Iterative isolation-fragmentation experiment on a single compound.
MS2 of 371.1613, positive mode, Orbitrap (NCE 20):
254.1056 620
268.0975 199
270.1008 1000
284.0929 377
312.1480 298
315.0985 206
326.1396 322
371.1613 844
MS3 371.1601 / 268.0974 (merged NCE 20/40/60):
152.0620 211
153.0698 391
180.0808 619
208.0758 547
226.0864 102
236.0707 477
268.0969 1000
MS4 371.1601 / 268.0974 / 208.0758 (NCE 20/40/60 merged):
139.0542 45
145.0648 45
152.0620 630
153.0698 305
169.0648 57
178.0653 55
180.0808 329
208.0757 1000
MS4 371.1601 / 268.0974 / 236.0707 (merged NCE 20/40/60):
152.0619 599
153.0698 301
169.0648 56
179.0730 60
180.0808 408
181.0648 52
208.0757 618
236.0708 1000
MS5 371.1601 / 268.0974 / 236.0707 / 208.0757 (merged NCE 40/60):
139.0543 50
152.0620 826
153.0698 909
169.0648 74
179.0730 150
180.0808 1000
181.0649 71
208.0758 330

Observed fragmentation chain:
C20H23N2O5+, minus C4H9NO2 gives C16H14NO3+, minus C2H4O2 gives C14H10NO+
C20H23N2O5+, minus C4H9NO2 gives C16H14NO3+, minus CH4O gives C15H10NO2+, minus CO gives C14H10NO+
Adduct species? [M+H]+
Which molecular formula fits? C20H22N2O5
What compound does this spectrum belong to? Dehydronitrosonisoldipine
Structure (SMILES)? COC(=O)c1c(C)nc(C)c(C(=O)OCC(C)C)c1-c1ccccc1N=O
